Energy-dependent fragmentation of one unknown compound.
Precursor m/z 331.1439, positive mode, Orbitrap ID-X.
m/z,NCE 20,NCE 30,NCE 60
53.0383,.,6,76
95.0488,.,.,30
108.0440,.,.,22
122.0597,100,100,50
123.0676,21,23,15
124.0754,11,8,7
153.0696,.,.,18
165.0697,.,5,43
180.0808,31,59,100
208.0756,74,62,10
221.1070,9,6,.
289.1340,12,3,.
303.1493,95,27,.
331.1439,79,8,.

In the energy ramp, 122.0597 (C7H8NO+) starts as the base peak and 180.0808 (C13H10N+) ends as it.
ADDUCT	[M+H-H2O]+
FRAGMENTS	303.1493 C20H19N2O+; 289.1340 C19H17N2O+; 208.0756 C14H10NO+; 180.0808 C13H10N+; 165.0697 C13H9+; 153.0696 C12H9+; 124.0754 C7H10NO+; 123.0676 C7H9NO+
FORMULA	C21H20N2O3
SMILES	CC(=NNC(=O)C(O)(c1ccccc1)c1ccccc1)c1ccc(C)o1
